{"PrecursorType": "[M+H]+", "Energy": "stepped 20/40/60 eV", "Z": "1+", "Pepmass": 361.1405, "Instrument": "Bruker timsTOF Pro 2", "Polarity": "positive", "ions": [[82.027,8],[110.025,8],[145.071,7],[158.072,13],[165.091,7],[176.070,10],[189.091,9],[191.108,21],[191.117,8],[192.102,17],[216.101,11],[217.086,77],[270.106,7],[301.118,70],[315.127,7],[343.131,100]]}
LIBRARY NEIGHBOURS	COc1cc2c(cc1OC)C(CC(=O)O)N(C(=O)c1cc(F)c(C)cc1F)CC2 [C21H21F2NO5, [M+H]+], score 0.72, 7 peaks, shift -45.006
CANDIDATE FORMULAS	C19H24N2OS2 (+0.6 ppm), C18H20N2O6 (+3.0 ppm), C27H17F (+5.0 ppm); 90 CHNOPSFCl formulas within 10 ppm
FORMULA	C18H20N2O6
GROUPS	carboxylic acid; amide; methoxy; benzene ring
SMILES	COc1cc2c(cc1OC)C(CC(=O)O)N(C(=O)c1cc(C)no1)CC2
